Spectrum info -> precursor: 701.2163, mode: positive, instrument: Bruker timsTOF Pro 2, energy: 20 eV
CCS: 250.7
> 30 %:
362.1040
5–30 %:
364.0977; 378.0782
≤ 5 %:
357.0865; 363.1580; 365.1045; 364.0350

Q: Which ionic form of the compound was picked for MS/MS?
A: [2M+Na]+
Q: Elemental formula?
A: C16H21NO5S
Q: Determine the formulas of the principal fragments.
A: 362.1040 C16H21NNaO5S+
Q: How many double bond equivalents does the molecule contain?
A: 7
